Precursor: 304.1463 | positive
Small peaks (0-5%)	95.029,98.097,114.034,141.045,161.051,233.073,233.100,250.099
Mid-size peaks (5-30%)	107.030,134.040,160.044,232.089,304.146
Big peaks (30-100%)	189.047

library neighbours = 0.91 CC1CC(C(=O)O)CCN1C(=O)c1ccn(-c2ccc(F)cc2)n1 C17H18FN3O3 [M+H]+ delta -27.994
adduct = [M+H]+
candidate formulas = C16H18FN3O2 (+2.4 ppm), C16H21N3OS (-5.0 ppm), C11H19ClFN7 (+5.2 ppm), C9H15F2N9O (+7.5 ppm), C10H23ClFN3O4 (+9.6 ppm); 27 CHNOPSFCl formulas within 10 ppm
formula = C16H18FN3O2
fragments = 233.073 C12H10FN2O2+; 232.089 C12H11FN3O+; 189.047 C10H6FN2O+; 161.051 C9H6FN2+; 160.044 C9H5FN2+; 141.045 C9H5N2+; 95.029 C6H4F+
smiles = CCC1CN(C(=O)c2ccn(-c3ccc(F)cc3)n2)CCO1
name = 2-ethyl-4-[1-(4-fluorophenyl)-1H-pyrazole-3-carbonyl]morpholine
instrument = Bruker timsTOF Pro 2
collision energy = 20/40/60 eV combined
ccs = 171.9
